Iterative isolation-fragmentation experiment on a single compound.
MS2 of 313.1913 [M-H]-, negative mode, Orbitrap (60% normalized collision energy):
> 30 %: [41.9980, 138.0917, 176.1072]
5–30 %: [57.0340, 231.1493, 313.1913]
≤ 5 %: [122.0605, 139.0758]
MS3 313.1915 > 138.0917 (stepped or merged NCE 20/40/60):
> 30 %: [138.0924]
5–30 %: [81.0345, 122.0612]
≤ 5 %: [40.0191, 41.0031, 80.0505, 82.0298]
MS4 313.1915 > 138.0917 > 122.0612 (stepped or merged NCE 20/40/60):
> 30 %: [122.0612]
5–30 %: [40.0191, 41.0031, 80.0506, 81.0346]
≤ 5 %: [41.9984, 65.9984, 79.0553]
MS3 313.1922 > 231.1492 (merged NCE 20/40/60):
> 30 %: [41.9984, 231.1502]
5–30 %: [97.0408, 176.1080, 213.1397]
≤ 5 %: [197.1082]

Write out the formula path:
C19H25N2O2- -(C11H13NO)-> C8H12NO- -(CH4)-> C7H8NO-
C19H25N2O2- -(C5H6O)-> C14H19N2O-
formula: C19H26N2O2
smiles: c1(C(=O)NNC2=CC(=O)CC(C)(C)C2)ccc(C(C)(C)C)cc1
